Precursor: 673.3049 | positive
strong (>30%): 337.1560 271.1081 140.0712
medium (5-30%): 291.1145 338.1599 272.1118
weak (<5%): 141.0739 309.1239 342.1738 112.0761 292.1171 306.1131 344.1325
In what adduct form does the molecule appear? [2M+H]+. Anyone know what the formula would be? C17H21FN2O4. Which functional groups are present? ester; amide; lactam; benzene ring; aryl fluoride. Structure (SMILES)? CCOC(=O)c1cc(NC(=O)C2CCN(C)C(=O)C2)c(F)cc1C. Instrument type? Bruker timsTOF Pro 2. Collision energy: 40 eV. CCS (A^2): 242.8.
